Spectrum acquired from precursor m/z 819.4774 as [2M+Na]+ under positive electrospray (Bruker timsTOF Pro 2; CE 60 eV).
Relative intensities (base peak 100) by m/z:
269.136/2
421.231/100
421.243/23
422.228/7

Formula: C21H30N6O2
